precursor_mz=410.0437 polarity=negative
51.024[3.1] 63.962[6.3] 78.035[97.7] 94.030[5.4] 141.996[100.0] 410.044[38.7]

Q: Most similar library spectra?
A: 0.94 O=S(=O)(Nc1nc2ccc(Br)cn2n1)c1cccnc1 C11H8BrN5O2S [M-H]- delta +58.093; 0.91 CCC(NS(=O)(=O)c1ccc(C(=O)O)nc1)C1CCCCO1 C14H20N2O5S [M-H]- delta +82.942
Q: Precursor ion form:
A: [M-H]-
Q: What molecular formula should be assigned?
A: C20H14FN3O2S2
Q: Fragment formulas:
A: 141.996 C5H4NO2S-; 78.035 C5H4N-; 63.962 O2S-
Q: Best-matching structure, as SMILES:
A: O=S(=O)(Nc1ccccc1-c1csc(-c2ccccc2F)n1)c1cccnc1
Q: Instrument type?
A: Orbitrap ID-X, MSn scans merged into one pseudo-MS2
Q: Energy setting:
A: merged NCE 20/40/45/60
